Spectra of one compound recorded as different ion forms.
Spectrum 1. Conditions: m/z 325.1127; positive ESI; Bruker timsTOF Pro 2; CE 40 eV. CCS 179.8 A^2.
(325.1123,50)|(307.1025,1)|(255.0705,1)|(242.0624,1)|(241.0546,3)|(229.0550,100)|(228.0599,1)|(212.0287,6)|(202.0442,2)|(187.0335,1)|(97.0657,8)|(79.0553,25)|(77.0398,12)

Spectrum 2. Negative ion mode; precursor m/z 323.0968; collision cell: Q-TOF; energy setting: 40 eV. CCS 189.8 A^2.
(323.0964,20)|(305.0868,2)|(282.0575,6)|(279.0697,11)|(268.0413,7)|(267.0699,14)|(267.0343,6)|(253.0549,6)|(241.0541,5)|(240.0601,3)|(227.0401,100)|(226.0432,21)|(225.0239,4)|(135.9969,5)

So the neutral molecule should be 324.1054 from 325.1127 as [M+H]+; 324.1041 from 323.0968 as [M-H]-.
1. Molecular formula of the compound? C17H16N4OS
2. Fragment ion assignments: from the [M+H]+ precursor, 229.0550 C11H9N4S+; 212.0287 C11H6N3S+; 97.0657 C6H9O+; 79.0553 C6H7+; 77.0398 C6H5+
3. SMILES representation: c1ccc(-c2nsc3c(NC4CC5CCC4O5)ncnc23)cc1
